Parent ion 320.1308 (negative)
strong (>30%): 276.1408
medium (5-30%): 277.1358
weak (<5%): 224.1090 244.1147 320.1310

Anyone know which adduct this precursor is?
[M-H]-
Candidate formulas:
C17H20FNO4 (+1.4 ppm), C12H23N3O5S (+7.0 ppm), C17H21ClFN3 (-8.5 ppm), C15H19F4NO2 (+9.0 ppm); 37 CHNOPSFCl formulas within 10 ppm
What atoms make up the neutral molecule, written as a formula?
C17H20FNO4
Which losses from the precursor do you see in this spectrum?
CO2 (carbon dioxide) to 276.1408
Suggested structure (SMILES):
c12cc(F)c(C(=O)O)cc1CN(C(=O)CC1(OC)CCC1)CC2
MS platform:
Bruker timsTOF Pro 2
Which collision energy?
20 eV
CCS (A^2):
183.8
